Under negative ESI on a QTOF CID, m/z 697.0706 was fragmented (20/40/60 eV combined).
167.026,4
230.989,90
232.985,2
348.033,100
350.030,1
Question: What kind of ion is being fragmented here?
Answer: [2M-H]-
Question: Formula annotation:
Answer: C13H16ClNO6S
Question: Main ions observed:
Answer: 167.026 C9H8ClO-
Question: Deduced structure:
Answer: c1(S(=O)(=O)NC(C(=O)O)C(C)O)cc(Cl)c2c(c1)CC(C)O2
